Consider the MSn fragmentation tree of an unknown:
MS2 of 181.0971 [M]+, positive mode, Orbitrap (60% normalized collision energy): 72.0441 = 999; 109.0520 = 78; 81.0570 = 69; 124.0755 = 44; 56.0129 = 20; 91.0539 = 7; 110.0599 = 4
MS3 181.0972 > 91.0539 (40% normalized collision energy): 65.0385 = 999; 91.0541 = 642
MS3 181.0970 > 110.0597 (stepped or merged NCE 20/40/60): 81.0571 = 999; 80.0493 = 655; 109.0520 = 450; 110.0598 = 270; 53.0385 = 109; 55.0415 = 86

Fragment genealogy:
C9H13N2O2+ -(C3H5NO)-> C6H8NO+
1. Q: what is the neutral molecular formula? C9H13N2O2+
2. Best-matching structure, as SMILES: CN(C)C(=O)Oc1ccc[n+](C)c1
3. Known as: pyridostigmine
